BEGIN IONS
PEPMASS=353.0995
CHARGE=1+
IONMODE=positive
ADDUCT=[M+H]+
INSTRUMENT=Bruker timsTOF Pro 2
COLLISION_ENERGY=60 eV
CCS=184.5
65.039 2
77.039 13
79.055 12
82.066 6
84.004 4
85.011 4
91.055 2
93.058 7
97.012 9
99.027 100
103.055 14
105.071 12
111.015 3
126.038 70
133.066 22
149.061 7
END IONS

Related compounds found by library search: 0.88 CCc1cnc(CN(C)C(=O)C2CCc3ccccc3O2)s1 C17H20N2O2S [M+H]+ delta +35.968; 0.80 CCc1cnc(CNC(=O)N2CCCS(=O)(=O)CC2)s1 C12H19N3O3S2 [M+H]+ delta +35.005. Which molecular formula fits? C16H20N2O3S2. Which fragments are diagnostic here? 77.039 = phenyl. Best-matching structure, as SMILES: CCc1cnc(CN(C)S(=O)(=O)c2ccc3c(c2)CC(C)O3)s1.
